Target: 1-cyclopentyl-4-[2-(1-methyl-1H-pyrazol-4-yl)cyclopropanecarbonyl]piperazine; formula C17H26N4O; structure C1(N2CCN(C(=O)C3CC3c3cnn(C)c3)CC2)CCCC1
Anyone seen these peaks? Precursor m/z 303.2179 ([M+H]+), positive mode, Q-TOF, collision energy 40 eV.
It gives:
MZ 80.050 INT 20 / MZ 87.092 INT 27 / MZ 93.045 INT 6 / MZ 93.057 INT 5 / MZ 94.065 INT 25 / MZ 104.050 INT 9 / MZ 105.046 INT 6 / MZ 106.053 INT 5 / MZ 108.045 INT 13 / MZ 121.077 INT 100 / MZ 122.061 INT 12 / MZ 131.061 INT 6 / MZ 134.048 INT 11 / MZ 149.071 INT 80 / MZ 155.155 INT 27
